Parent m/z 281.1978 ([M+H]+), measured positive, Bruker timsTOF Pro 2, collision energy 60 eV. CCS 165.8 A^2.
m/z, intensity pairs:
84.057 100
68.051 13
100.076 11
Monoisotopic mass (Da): 280.1899. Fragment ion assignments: 100.076 C5H10NO+; 84.057 C3H6N3+; 68.051 C4H6N+. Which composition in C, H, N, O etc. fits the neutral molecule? C14H24N4O2. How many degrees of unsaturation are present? 5. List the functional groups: amide, methoxy, pyrrolidine. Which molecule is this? 2-ethyl-1-[(2S,4R)-4-methoxy-2-(4-methyl-4H-1,2,4-triazol-3-yl)pyrrolidin-1-yl]butan-1-one. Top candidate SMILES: CCC(CC)C(=O)N1CC(OC)CC1c1nncn1C.
